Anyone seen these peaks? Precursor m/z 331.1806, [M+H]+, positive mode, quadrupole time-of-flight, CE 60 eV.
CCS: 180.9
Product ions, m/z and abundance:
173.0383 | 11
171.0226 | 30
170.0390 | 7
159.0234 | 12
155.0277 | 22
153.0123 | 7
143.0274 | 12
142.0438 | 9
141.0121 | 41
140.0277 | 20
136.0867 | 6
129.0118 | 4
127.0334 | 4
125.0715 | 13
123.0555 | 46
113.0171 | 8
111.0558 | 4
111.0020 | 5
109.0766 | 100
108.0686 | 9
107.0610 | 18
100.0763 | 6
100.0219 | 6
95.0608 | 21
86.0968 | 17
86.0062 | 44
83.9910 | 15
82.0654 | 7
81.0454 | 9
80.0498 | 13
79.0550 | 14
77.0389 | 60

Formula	C14H26N4O3S
Smiles	CCN(CC)S(=O)(=O)c1c(C)nn(CC(=O)NC(C)C)c1C
